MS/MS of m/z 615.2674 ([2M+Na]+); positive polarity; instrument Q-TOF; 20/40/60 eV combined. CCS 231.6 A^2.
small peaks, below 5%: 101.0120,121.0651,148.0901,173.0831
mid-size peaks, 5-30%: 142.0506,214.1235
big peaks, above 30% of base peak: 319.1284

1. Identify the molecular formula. C15H16N6O
2. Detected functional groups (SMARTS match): methoxy; benzene ring
3. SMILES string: n1c(N(Cc2ccccc2OC)C2CC2)ccc2nnnn12
